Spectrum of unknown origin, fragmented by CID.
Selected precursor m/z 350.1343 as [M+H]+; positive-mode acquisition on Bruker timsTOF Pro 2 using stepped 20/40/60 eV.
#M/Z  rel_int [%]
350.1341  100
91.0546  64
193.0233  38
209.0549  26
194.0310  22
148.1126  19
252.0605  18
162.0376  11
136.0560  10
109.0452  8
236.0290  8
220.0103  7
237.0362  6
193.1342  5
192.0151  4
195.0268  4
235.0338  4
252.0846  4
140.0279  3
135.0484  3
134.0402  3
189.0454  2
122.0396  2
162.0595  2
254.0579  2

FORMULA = C17H20FN3O2S
SMILES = CSc1ncc(C(=O)NC2CCC(O)CC2)n1-c1ccc(F)cc1
